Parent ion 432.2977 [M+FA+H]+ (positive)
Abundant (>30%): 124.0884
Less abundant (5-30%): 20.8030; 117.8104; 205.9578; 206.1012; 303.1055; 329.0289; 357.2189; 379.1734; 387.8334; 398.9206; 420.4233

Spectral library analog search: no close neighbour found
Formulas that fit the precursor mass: C14H37ClFN9 (+1.3 ppm), C22H35N5O (+2.0 ppm), C21H39NO5 (+5.5 ppm); 12 CHNOPSFCl formulas within 10 ppm
Chemical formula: C22H35N5O
Major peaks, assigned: 124.0884 C6H10N3+
Canonical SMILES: CCc1cc(N2CCC(NC(=O)NC3CCCCC34CCCC4)CC2)ncn1
Instrument: Bruker timsTOF Pro 2
Collision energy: stepped 20/40/60 eV
Collision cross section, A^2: 218.4
